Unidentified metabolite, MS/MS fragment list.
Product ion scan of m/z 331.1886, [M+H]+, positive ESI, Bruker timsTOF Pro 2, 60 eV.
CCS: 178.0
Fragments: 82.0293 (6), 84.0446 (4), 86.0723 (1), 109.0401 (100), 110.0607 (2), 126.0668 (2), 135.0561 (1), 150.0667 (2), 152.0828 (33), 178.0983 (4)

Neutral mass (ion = [M+H]+): 331.1886 - 1.0073 = 330.1813 Da.
Mass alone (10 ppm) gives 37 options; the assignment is C16H22N6O2, error +2.7 ppm, RDBE 9.
Here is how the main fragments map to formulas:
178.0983 C9H12N3O+, loss of C7H11N3O
152.0828 C7H10N3O+, loss of C9H13N3O
109.0401 C5H5N2O+, loss of C11H18N4O
84.0446 C4H6NO+, loss of C12H17N5O
82.0293 C4H4NO+, loss of C12H19N5O
Give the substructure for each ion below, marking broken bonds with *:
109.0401 *C(=O)c1cn[nH]c1C
Answer: C16H22N6O2, CCOc1cc(C)nc(N2CCN(C(=O)c3cn[nH]c3C)CC2)n1
